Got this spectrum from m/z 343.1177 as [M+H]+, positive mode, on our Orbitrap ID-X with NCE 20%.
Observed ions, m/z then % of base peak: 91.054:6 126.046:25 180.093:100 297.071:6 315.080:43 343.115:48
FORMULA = C15H14F4N4O
FRAGMENTS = 180.093 C9H11FN3+; 126.046 C5H5FN3+
SMILES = Fc1cnc(N2CCC(COc3cccc(C(F)(F)F)n3)C2)nc1
NAME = 5-fluoro-2-[3-({[6-(trifluoromethyl)pyridin-2-yl]oxy}methyl)pyrrolidin-1-yl]pyrimidine
